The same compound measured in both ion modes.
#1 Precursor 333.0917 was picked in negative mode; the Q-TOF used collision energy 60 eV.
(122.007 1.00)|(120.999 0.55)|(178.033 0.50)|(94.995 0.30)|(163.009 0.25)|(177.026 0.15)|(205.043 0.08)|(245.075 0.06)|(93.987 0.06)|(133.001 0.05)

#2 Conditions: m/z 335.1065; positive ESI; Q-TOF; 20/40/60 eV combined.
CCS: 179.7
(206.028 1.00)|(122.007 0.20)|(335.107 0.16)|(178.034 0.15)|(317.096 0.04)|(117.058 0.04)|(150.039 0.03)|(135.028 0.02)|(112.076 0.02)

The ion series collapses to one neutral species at 334.0990 from 333.0917 as [M-H]-; 334.0992 from 335.1065 as [M+H]+.
FORMULA: C16H18N2O4S
FRAGMENTS: from the [M+H]+ precursor, 317.096 C16H17N2O3S+; 206.028 C10H8NO2S+; 178.034 C9H8NOS+; 122.007 C6H4NS+; 117.058 C8H7N+
SMILES: CC1Sc2ccc(C(=O)N3CCCC(C(=O)O)C3)cc2NC1=O
